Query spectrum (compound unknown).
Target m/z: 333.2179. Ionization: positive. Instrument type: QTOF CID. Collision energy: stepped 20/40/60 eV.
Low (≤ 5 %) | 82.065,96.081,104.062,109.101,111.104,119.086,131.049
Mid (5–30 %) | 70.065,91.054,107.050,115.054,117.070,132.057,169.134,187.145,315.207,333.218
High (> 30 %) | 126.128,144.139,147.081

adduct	[M+H]+
formula	C19H28N2O3
name	N-(4-methoxy-2,3-dihydro-1H-inden-1-yl)-2,2,6,6-tetramethylmorpholine-4-carboxamide
smiles	COc1cccc2c1CCC2NC(=O)N1CC(C)(C)OC(C)(C)C1
